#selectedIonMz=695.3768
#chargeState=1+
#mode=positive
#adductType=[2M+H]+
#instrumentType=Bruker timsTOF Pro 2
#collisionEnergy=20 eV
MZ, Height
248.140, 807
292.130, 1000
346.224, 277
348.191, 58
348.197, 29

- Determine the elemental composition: C18H25N3O4
- Groups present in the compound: amide; lactam; carbamate; benzene ring
- Any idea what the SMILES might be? N1(c2ccccc2)CC(C(=O)NCCNC(=O)OC(C)(C)C)CC1=O
